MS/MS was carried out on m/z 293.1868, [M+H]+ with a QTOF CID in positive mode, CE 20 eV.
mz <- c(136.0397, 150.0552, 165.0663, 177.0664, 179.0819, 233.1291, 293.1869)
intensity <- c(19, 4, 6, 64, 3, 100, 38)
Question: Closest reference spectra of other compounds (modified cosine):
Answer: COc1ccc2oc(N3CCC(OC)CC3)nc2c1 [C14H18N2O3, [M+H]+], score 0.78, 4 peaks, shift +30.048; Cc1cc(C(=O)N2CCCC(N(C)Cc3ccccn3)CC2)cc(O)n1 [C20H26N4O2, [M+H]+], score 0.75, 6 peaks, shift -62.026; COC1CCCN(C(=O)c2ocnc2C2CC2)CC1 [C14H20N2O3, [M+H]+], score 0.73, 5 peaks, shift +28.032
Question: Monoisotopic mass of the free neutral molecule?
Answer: 292.1787
Question: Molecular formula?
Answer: C16H24N2O3
Question: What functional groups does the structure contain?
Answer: amide; pyridine
Question: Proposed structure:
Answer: CCCOC1CCCN(C(=O)c2ccn(C)c(=O)c2)CC1
